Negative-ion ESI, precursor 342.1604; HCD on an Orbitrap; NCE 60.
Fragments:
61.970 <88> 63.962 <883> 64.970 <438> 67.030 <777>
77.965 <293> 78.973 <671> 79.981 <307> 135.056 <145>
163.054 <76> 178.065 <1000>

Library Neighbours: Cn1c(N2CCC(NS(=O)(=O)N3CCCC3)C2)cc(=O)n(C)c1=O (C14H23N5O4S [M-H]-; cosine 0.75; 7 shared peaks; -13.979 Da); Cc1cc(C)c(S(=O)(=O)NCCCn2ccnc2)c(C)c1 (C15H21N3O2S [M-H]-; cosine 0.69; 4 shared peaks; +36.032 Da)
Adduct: [M-H]-
Formula: C14H25N5O3S
Precursor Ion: C14H24N5O3S-
Fragments: 178.065 C5H12N3O2S-; 67.030 C3H3N2-; 63.962 O2S-
Smiles: CN1CCN(S(=O)(=O)NC2CC(Cn3cccn3)CC2O)CC1
